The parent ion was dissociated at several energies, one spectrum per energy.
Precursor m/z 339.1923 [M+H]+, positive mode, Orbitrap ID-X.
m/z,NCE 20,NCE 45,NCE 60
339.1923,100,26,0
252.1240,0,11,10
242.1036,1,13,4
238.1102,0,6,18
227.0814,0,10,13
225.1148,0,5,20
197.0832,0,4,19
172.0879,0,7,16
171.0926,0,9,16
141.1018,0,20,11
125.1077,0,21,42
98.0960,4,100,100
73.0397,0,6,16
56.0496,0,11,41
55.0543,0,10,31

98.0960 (C6H12N+) becomes the base peak at high energy, while 339.1923 (C18H23N6O+) holds that role at low energy.
1. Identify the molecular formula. C18H22N6O
2. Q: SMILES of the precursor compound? Cc1cccc(Nc2nc3nonc3nc2N2CCC(C)CC2)c1C
